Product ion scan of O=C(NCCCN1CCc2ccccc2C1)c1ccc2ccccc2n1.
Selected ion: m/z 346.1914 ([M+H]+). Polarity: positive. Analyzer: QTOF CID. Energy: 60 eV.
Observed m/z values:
(128.0501,100) C9H6N+; (155.0609,6) C10H7N2+; (156.0449,6) C10H6NO+; (185.0712,4) C11H9N2O+
CCS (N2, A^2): 187.6
